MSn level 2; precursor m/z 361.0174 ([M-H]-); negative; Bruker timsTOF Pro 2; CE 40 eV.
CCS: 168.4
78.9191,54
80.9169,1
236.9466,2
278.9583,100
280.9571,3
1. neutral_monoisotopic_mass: 362.0242
2. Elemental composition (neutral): C14H14BrF3N2O
3. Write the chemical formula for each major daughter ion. 278.9583 C11H5BrFN2O-; 78.9191 Br-
4. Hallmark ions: 78.9191 = bromide
5. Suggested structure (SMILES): CCCN(CC(F)F)C(=O)c1cc2c(F)cc(Br)cc2[nH]1
